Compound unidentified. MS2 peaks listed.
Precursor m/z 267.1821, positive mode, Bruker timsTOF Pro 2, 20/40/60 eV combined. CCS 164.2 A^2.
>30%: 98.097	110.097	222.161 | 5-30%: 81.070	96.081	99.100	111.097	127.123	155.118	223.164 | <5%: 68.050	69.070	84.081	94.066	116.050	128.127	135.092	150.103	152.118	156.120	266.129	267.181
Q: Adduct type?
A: [M+H]+
Q: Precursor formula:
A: C13H23N4O2+
Q: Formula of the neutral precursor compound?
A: C13H22N4O2
Q: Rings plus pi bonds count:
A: 5
Q: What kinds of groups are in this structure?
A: amide, tertiary amine
Q: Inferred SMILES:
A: CCCc1nc(CN(C)C2(C(N)=O)CCCC2)no1
